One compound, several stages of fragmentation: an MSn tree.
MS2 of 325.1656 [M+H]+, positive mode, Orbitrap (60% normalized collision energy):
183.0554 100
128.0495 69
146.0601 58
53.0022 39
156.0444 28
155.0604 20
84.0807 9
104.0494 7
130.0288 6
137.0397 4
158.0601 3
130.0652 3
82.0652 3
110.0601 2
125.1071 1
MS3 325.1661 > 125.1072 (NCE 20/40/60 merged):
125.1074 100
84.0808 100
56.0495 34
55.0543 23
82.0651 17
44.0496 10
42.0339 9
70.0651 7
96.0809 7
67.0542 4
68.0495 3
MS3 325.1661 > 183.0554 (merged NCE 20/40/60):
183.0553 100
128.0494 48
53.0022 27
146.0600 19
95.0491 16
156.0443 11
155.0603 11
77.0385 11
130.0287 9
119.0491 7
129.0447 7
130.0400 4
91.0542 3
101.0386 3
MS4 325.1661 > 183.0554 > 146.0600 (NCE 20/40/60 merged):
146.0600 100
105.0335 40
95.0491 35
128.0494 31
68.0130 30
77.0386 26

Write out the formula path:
C18H21N4O2+ -(C11H8N2O2)-> C7H13N2+
C18H21N4O2+ -(C7H14N2O)-> C11H7N2O+
1. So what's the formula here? C18H20N4O2
2. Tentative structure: CNC(=O)C1CCCN(C(=O)c2cncnc2-c2ccccc2)C1
